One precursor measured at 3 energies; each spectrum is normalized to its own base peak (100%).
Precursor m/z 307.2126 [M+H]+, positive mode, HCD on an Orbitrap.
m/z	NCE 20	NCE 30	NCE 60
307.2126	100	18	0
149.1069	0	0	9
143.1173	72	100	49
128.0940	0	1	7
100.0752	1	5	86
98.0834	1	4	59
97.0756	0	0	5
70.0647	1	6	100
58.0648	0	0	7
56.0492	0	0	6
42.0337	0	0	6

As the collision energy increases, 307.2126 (C16H27N4O2+) gives way to 70.0647 (C4H8N+) as the dominant ion.
1. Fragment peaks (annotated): 143.1173 C7H15N2O+; 100.0752 C5H10NO+; 98.0834 C5H10N2+; 70.0647 C4H8N+
2. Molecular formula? C16H26N4O2
3. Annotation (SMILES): CN(C)c1ccc(NC(=O)CN2CCN(CCO)CC2)cc1
